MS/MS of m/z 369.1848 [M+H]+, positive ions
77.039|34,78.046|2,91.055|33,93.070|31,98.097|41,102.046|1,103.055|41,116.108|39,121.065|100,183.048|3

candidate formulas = C18H28N2O4S (+1.5 ppm), C16H30FO6P (+3.0 ppm), C14H21F5N6 (+7.4 ppm); 65 CHNOPSFCl formulas within 10 ppm
formula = C18H28N2O4S
precursor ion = C18H29N2O4S+
fragments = 121.065 C8H9O+; 116.108 C6H14NO+; 103.055 C8H7+; 98.097 C6H12N+; 91.055 C7H7+; 77.039 C6H5+
diagnostic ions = 91.055 = benzyl/tropylium; 77.039 = phenyl
smiles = CC1CN(C(=O)CN(C)C(C)c2ccc(S(C)(=O)=O)cc2)CC(C)O1
instrument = Bruker timsTOF Pro 2
collision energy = 60 eV
ccs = 184.1
